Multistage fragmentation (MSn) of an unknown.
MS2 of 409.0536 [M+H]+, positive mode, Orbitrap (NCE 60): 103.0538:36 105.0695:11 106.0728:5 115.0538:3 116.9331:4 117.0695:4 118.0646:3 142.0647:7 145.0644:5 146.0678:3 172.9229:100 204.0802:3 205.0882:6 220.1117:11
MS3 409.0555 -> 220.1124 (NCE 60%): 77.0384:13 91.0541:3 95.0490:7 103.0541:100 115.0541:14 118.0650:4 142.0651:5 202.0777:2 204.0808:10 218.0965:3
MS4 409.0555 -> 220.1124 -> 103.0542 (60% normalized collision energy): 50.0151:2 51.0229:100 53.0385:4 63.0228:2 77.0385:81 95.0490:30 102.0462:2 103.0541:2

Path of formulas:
C21H18BrN2O2+ -(C5H4BrNO2)-> C16H14N+ -(C8H7N)-> C8H7+
Q: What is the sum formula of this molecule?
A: C21H17BrN2O2
Q: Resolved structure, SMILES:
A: O=C(NCC(c1ccccc1)c1c[nH]c2ccccc12)c1ccc(Br)o1
